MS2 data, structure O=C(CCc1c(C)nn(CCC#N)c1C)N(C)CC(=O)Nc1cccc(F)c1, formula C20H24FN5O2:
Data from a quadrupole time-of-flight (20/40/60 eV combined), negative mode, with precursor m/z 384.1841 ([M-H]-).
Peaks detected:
181.078 999 C9H10FN2O-
331.158 729 C17H20FN4O2-
110.042 566 C6H5FN-
384.185 54 C20H23FN5O2-
112.041 22 C5H6NO2-
CCS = 187.1
